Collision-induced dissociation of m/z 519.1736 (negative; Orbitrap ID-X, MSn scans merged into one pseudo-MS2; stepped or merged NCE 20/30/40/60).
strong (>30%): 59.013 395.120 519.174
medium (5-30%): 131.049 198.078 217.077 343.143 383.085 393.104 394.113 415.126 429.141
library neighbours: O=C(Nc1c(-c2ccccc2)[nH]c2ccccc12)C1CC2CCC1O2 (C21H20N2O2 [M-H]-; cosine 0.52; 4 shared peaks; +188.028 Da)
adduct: [M-H]-
neutral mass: 520.1821
candidate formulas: C20H29FN4O11 (-1.6 ppm), C32H25FN2O4 (+2.0 ppm), C26H27F3N2O6 (-2.4 ppm), C24H35ClFO7P (+3.0 ppm), C19H33ClF3N4O5P (-3.9 ppm); 220 CHNOPSFCl formulas within 5 ppm
formula: C26H27F3N2O6
fragments: 131.049 C9H7O-; 59.013 C2H3O2-
smiles: CC(C)(CO)c1cc2cc(NC(=O)C3(c4ccc5c(c4)OC(F)(F)O5)CC3)c(F)cc2n1CC(O)CO
name: Tezacaftor
